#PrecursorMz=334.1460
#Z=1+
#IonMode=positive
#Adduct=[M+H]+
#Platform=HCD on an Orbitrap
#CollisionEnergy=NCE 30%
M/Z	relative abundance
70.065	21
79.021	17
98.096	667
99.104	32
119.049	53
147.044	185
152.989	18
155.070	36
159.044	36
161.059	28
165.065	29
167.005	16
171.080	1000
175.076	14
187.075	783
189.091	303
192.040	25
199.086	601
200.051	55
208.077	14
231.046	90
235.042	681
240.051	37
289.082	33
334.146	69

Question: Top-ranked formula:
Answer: C18H23NO3S
Question: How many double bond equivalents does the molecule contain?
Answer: 8
Question: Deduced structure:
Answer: C1CCCN(S(=O)(=O)c2ccc3cc(OCC)ccc3c2)CC1
